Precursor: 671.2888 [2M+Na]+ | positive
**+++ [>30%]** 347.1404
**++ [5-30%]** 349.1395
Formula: C16H24N2O3S
Instrument: Bruker timsTOF Pro 2
Collision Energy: 40 eV
Ccs: 266.8
